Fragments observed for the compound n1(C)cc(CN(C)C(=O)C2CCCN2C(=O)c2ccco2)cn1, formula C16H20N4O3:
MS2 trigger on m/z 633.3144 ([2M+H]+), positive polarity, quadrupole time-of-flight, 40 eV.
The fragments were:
95.0605=1000 164.0700=195 95.0583=169 192.0667=110 70.0653=45 192.0763=29 124.0888=28 155.0851=20
